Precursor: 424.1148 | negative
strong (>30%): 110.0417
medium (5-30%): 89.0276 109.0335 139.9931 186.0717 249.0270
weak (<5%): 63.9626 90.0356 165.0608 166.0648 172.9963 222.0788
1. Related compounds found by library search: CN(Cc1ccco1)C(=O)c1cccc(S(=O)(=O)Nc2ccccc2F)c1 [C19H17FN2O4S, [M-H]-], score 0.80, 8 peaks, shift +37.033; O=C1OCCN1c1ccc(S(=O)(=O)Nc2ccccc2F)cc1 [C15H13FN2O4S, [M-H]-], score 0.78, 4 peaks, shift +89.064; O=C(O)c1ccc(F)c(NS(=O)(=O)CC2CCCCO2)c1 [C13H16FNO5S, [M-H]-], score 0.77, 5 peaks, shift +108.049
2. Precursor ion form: [M-H]-
3. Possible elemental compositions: C21H19N3O7 (-0.5 ppm), C22H20FN3O3S (+2.7 ppm), C19H24ClF4NOS (+4.1 ppm); 215 CHNOPSFCl formulas within 10 ppm
4. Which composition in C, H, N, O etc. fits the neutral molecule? C22H20FN3O3S
5. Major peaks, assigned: 249.0270 C12H8FNO2S-, 110.0417 C6H5FN-, 89.0276 C6H3N-
6. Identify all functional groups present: amide; aniline nitrogen; sulfonamide; benzene ring; pyridine; pyrrolidine; aryl fluoride
7. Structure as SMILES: O=C(c1cccc(S(=O)(=O)Nc2ccccc2F)c1)N1CCCC1c1cccnc1
8. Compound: N-(2-fluorophenyl)-3-[2-(pyridin-3-yl)pyrrolidine-1-carbonyl]benzene-1-sulfonamide
9. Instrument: Bruker timsTOF Pro 2
10. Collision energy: 60 eV
11. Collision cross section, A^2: 191.3
